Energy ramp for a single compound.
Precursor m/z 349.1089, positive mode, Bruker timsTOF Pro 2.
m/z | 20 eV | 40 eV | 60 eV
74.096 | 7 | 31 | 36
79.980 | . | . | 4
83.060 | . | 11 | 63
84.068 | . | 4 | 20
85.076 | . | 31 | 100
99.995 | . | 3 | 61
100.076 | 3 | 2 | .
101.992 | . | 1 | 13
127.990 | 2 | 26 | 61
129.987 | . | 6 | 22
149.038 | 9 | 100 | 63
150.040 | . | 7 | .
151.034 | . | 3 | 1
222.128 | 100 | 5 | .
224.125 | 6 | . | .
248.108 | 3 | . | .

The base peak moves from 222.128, C8H20N3O2S+, at the lowest energy to 85.076, C4H9N2+, at the highest.
Determine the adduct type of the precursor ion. [M+H]+
What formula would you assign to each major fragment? 222.128 C8H20N3O2S+; 127.990 C5H3ClNO+; 99.995 C4H3ClN+; 85.076 C4H9N2+; 84.068 C4H8N2+; 83.060 C4H7N2+; 74.096 C4H12N+
Formula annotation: C13H21ClN4O3S
Best-matching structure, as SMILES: C(C)N(CC)S(=O)(=O)N1CCN(C(=O)c2cc(Cl)c[nH]2)CC1
